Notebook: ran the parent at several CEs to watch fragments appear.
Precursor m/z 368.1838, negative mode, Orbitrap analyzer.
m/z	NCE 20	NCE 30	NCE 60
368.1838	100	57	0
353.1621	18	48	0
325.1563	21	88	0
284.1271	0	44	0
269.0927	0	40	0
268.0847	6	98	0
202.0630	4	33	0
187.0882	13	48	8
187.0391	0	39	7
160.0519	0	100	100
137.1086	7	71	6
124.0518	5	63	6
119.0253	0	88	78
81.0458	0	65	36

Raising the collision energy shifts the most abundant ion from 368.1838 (C18H22N7O2-) to 160.0519 (C8H6N3O-).
ADDUCT	[M-H]-
FORMULA	C18H23N7O2
SMILES	COc1ccc(NC(=O)c2cnn(C(C)(C)C)c2C)cc1-n1nnnc1C
